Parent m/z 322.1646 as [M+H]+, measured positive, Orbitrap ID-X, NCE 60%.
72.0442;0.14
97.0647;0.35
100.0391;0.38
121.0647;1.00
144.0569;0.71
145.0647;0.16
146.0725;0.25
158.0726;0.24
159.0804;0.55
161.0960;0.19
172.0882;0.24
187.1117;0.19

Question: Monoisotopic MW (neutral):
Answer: 321.1576
Question: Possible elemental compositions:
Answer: C17H23NO5 (-0.9 ppm), C11H24N5O4P (+2.3 ppm), C10H23N7O3S (-3.1 ppm), C18H24FNOS (+3.3 ppm), C8H22F3N7OS (+4.5 ppm); 13 CHNOPSFCl formulas within 5 ppm
Question: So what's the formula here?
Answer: C17H23NO5
Question: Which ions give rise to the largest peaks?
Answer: 172.0882 C12H12O+; 159.0804 C11H11O+; 158.0726 C11H10O+; 146.0725 C10H10O+; 144.0569 C10H8O+; 121.0647 C8H9O+; 100.0391 C4H6NO2+; 97.0647 C6H9O+
Question: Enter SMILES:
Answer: C1COCCC1(CNC(=O)CCC(=O)O)c1ccc(OC)cc1
